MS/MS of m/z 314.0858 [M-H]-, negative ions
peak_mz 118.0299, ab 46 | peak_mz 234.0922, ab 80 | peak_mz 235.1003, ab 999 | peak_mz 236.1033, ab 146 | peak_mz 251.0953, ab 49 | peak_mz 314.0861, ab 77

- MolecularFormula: C17H17NO3S
- Can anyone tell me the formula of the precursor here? C17H16NO3S-
- Major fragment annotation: 235.1003 C16H13NO-, 234.0922 C16H12NO-, 118.0299 C7H4NO-
- What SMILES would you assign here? CS(=O)(=O)c1ccc(NC(=O)c2ccc3c(c2)CCC3)cc1
- Instrument: Bruker timsTOF Pro 2
- Energy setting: 40 eV
- Collision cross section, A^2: 182.3
